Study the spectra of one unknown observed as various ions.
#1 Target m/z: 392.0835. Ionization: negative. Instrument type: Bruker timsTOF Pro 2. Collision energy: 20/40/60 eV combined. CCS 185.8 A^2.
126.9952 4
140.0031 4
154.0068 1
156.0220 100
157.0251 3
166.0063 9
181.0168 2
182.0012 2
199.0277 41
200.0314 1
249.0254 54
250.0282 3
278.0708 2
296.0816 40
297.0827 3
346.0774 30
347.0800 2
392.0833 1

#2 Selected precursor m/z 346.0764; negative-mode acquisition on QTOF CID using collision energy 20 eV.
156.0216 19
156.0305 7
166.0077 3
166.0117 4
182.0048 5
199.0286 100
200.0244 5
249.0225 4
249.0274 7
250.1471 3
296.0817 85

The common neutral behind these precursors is 347.0853 from 392.0835 as [M+HCOO]-; 347.0837 from 346.0764 as [M-H]-.
1. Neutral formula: C14H16ClF2N3O3
2. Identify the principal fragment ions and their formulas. from the [M+HCOO]- precursor, 346.0774 C14H15ClF2N3O3-; 249.0254 C9H8ClF2N2O2-; 199.0277 C8H8ClN2O2-; 166.0063 C8H5ClNO-; 156.0220 C7H7ClNO-
3. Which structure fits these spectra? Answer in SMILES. CN1CC(NC(=O)NCc2cc(Cl)ccc2OC(F)F)CC1=O
4. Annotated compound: 1-{[5-chloro-2-(difluoromethoxy)phenyl]methyl}-3-[(3S)-1-methyl-5-oxopyrrolidin-3-yl]urea
